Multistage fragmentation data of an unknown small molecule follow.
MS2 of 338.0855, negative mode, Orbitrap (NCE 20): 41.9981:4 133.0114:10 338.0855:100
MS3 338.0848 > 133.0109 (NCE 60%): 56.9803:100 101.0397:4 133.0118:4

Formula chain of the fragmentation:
C19H16NO3S- -(C11H11NO3)-> C8H5S-
Anyone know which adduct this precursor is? [M-H]-
Anyone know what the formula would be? C19H17NO3S
Which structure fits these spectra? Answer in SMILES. CCCOC(=O)c1ccc(NC(=O)c2csc3ccccc23)cc1
Structure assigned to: propyl 4-[(1-benzothien-3-ylcarbonyl)amino]benzoate
